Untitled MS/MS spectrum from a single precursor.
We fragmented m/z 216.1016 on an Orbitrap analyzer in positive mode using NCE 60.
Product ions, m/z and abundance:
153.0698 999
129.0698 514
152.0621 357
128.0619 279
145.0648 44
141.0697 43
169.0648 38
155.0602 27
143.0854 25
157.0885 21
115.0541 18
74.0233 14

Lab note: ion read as [M+H]+, so M = 216.1016 - 1.0073 = 215.0943 Da.
My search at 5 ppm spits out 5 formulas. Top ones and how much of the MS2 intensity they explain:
C13H13NO2 -1.4 ppm, 99%
C8H14ClN5 +2.6 ppm, 0%
C5H15ClFN5O -2.8 ppm, 2%
C6H13N7S -4.6 ppm, 0%
Note: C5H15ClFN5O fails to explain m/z 153.0698, but C13H13NO2 accounts for it as C12H9+.
Given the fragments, C13H13NO2 is the most plausible formula (-1.4 ppm; RDBE 8).
Explaining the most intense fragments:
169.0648 C12H9O+, loss of CH5NO
153.0698 C12H9+, loss of CH5NO2
152.0621 C12H8+, loss of CH6NO2
141.0697 C11H9+, loss of glycine (C2H5NO2)
129.0698 C10H9+, loss of C3H5NO2
128.0619 C10H8+, loss of C3H6NO2
Rough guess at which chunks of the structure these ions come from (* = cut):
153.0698 *C(*)Cc1cccc2ccccc12
152.0621 *C(*)Cc1cccc2ccccc12
141.0697 *Cc1cccc2ccccc12
129.0698 *c1cccc2ccccc12
This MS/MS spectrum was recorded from NC(Cc1cccc2ccccc12)C(=O)O, which has the formula C13H13NO2.
What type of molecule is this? Naphthalenes
